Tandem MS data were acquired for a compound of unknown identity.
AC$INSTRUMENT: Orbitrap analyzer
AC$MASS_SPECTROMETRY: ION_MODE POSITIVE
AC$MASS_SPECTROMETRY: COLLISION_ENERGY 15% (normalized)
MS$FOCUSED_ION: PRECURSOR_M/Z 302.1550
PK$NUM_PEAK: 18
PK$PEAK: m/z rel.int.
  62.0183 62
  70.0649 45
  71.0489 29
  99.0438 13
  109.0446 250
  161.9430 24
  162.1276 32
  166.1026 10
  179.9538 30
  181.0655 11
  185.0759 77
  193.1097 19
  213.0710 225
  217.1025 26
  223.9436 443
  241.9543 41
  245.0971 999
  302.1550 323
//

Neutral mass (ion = [M+H]+): 302.1550 - 1.0073 = 301.1477 Da.
At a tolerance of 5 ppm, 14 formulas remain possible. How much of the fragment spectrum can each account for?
C18H20FNO2 -0.3 ppm, 74%
C9H22F2N5O2P -0.6 ppm, 64%
C8H18F3N7O2 +1.0 ppm, 64%
C10H24FN3O4S +1.9 ppm, 63%
C13H21ClFN5 +2.6 ppm, 68%
The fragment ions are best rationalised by C18H20FNO2 (delta -0.3 ppm, RDBE 9).
Peak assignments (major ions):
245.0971 C15H14FO2+, loss of C3H7N
213.0710 C14H10FO+, loss of C4H11NO
185.0759 C13H10F+, loss of C5H11NO2
109.0446 C7H6F+, loss of C11H15NO2; fluorobenzyl
70.0649 C4H8N+, loss of C14H13FO2
Pretty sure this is COc1cccc(CNC2CC2)c1OCc1ccccc1F - formula checks out as C18H20FNO2.
A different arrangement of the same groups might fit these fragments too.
